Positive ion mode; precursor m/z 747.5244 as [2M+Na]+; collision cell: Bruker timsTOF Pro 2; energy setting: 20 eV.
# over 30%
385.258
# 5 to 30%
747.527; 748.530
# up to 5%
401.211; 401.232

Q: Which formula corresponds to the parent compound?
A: C20H34N4O2
Q: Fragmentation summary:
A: 385.258 C20H34N4NaO2+
